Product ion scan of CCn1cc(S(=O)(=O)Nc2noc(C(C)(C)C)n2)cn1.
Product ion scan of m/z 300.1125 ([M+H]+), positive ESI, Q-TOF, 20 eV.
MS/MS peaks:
97.076 [5] (C5H9N2+), 110.072 [6] (C5H8N3+), 135.067 [18], 152.094 [64], 159.023 [26] (C5H7N2O2S+), 162.078 [5], 179.106 [10], 193.109 [7], 194.117 [7], 234.135 [6], 236.150 [20], 300.113 [100] (C11H18N5O3S+)
Ion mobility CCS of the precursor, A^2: 170.2
